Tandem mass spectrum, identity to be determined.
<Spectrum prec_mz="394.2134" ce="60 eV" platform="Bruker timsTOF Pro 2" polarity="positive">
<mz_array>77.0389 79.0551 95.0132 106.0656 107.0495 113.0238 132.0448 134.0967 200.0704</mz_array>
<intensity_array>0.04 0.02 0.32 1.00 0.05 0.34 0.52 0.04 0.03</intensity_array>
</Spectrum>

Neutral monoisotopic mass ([M+H]+): 394.2134 - 1.0073 = 393.2061 Da
Accurate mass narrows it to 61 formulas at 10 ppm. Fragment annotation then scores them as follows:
C20H28FN3O4 -0.7 ppm, 100%
C21H32NO4P -2.0 ppm, 100%
C23H27N3O3 +2.2 ppm, 100%
Candidate C23H27N3O3 preferred (+2.2 ppm, RDBE 12); candidates such as C20H28FN3O4 achieve the same coverage only with more heteroatom kinds.
Breaking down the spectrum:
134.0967 C9H12N+, loss of C14H16N2O3
132.0448 C8H6NO+, loss of C15H22N2O2
113.0238 C5H5O3+, loss of C18H23N3
106.0656 C7H8N+, loss of C16H20N2O3
95.0132 C5H3O2+, loss of C18H25N3O
Possible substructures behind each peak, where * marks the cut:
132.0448 *Cc1ccc(NC(*)=O)cc1
113.0238 *C(=O)C1(C(=O)O)CC1
95.0132 *C(=O)C1(C(*)=O)CC1
With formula C23H27N3O3, the structure that explains the spectrum is c1cc(NC(=O)C2(C(=O)O)CC2)ccc1CN1CCN(c2cccc(C)c2)CC1.
